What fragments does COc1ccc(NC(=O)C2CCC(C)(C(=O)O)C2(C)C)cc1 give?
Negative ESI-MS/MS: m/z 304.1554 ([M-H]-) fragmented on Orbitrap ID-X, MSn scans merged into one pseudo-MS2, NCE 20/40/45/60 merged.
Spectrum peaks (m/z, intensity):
S, over 30%: 78.035; 106.030; 107.038; 134.025; 260.165
M, 5 to 30%: 41.998; 245.142; 304.155
W, up to 5%: 52.019
